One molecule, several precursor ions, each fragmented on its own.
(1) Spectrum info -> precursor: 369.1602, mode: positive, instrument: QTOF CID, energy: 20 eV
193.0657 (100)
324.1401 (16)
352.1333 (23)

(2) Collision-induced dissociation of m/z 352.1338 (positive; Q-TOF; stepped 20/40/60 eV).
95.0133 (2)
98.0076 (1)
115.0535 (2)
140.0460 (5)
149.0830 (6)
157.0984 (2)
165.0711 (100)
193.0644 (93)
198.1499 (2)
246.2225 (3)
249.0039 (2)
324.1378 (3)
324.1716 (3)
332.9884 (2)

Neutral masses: 368.1529 from 369.1602 as [M+H]+, 368.1531 from 352.1338 as [M+H-NH3]+.
FORMULA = C24H20N2O2
FRAGMENTS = from the [M+H-NH3]+ precursor, 324.1378 C23H18NO+, 193.0644 C14H9O+, 165.0711 C13H9+, 149.0830 C9H11NO+
SMILES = NC(=O)C1Cc2ccccc2CN1C(=O)c1ccc2c(c1)-c1ccccc1C2
